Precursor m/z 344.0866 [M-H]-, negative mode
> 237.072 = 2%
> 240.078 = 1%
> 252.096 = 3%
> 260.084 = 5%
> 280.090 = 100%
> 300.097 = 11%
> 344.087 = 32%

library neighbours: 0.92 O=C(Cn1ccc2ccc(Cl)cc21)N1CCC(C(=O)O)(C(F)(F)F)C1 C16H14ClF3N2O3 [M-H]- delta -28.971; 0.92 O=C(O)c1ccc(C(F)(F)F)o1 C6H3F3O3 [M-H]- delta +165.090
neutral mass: 345.0936
candidate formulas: C9H20FN5O4S2 (-0.6 ppm), C14H14F3N3O4 (+0.7 ppm), C16H18ClF2NO3 (-1.3 ppm), C11H21ClFN3O4S (+3.9 ppm), C9H21ClN5O5P (-8.7 ppm); 85 CHNOPSFCl formulas within 10 ppm
formula: C14H14F3N3O4
precursor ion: C14H13F3N3O4-
fragments: 300.097 C13H13F3N3O2-; 280.090 C13H12F2N3O2-; 260.084 C13H11FN3O2-
neutral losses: CO2 (carbon dioxide) to 300.097
smiles: CN(C(=O)c1ccc(C(=O)O)cn1)C1CCN(CC(F)(F)F)C1=O
instrument: Bruker timsTOF Pro 2
collision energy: 20 eV
ccs: 180.8
